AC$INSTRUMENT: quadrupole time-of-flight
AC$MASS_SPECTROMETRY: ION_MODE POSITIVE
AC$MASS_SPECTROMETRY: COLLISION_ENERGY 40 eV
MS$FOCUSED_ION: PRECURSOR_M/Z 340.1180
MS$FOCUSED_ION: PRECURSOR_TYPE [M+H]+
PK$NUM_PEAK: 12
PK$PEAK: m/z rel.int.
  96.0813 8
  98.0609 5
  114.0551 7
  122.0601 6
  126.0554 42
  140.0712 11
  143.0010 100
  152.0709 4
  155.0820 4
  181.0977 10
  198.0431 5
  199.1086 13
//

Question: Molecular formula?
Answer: C14H18ClN5O3
Question: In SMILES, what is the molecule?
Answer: CNC(=O)C1CC(=O)N(C2CN(C(=O)c3c(Cl)cnn3C)C2)C1
Question: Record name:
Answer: 1-[1-(4-chloro-1-methyl-1H-pyrazole-5-carbonyl)azetidin-3-yl]-N-methyl-5-oxopyrrolidine-3-carboxamide
